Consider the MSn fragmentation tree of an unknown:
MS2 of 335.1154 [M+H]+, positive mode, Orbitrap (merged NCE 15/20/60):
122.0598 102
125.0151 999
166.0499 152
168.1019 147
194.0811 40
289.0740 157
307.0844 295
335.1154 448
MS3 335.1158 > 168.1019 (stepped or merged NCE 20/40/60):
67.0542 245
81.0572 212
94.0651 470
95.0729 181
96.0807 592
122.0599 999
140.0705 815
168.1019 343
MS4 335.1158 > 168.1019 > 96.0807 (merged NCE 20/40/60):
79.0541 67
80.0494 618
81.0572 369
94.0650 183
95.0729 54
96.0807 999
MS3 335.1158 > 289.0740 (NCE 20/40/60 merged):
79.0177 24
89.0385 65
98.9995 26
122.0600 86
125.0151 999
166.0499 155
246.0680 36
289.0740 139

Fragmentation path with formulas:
C17H20ClN2O3+ -(C8H6ClNO)-> C9H14NO2+ -(C3H4O2)-> C6H10N+
C17H20ClN2O3+ -(C2H6O)-> C15H14ClN2O2+
formula	C17H19ClN2O3
smiles	CCOC(=O)c1[nH]c(C)c(C(=O)NCc2cccc(Cl)c2)c1C
